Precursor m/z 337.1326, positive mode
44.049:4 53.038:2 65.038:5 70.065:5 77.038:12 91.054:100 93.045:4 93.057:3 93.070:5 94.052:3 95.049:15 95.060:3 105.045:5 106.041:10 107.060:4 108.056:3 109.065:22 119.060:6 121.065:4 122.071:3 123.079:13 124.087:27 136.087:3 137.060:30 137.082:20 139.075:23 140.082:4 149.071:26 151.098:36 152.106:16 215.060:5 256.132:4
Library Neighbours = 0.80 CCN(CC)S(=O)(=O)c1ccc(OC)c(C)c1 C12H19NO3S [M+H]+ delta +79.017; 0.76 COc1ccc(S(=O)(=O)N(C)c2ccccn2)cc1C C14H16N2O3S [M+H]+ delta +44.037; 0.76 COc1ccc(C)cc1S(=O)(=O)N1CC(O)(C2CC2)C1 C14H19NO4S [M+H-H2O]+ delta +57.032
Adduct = [M+H]+
Neutral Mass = 336.1256
Formula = C15H20N4O3S
Precursor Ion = C15H21N4O3S+
Fragments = 152.106 C7H12N4+; 151.098 C7H11N4+; 137.082 C6H9N4+; 124.087 C6H10N3+; 123.079 C6H9N3+; 109.065 C7H9O+; 91.054 C7H7+; 77.038 C6H5+
Smiles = COc1ccc(S(=O)(=O)NCc2nccc(N(C)C)n2)cc1C
Instrument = Orbitrap ID-X
Collision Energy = 60% (normalized)
